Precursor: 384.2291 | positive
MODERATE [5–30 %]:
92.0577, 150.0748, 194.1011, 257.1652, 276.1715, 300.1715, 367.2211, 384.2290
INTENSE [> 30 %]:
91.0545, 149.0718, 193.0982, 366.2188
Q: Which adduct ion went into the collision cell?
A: [M+H]+
Q: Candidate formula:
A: C22H29N3O3
Q: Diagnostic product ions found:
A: 91.0545 = benzyl/tropylium
Q: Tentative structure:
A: CC1Cc2c(C(=O)N(Cc3ccccc3)CC3(CO)CC3)nn(C)c2C(C)O1
Q: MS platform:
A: Bruker timsTOF Pro 2
Q: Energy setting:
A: stepped 20/40/60 eV
Q: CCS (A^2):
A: 196.3
